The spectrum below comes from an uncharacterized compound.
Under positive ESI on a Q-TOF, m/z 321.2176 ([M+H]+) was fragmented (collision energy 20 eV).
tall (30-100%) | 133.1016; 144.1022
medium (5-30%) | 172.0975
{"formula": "C18H28N2O3", "smiles": "COCC(=O)NC(C(=O)NC(C)c1cc(C)ccc1C)C(C)C"}
